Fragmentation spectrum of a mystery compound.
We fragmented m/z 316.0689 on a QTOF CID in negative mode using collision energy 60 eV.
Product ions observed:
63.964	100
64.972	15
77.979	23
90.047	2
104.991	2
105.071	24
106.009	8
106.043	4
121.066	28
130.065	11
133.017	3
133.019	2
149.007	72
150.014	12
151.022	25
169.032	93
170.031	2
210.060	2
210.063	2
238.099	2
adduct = [M-H]-
neutral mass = 317.0756
precursor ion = C13H18NO4S2-
fragments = 169.032 C8H9O2S-, 151.022 C8H7OS-, 150.014 C8H6OS-, 149.007 C8H5OS-, 105.071 C8H9-, 77.979 CH2O2S-, 64.972 HO2S-, 63.964 O2S-
formula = C13H19NO4S2
rdbe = 5
groups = sulfonamide; benzene ring
smiles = CCc1ccccc1S(=O)(=O)NC1CS(=O)(=O)C1(C)C
name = N-[(3S)-2,2-dimethyl-1,1-dioxo-1lambda6-thietan-3-yl]-2-ethylbenzene-1-sulfonamide
